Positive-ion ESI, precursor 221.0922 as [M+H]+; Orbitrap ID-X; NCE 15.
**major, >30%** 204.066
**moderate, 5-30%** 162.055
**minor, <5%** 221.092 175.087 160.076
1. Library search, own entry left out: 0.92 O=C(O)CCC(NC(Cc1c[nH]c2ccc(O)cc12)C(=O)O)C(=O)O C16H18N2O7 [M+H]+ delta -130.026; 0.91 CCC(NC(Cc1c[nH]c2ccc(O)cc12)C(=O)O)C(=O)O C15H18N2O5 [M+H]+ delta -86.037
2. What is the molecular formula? C11H12N2O3
3. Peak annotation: 204.066 C11H10NO3+
4. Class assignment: Indoles and derivatives / Tryptamines and derivatives
5. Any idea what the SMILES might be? NC(Cc1c[nH]c2ccc(O)cc12)C(=O)O
6. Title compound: 5-hydroxy-L-tryptophan
7. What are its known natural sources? Homo sapiens
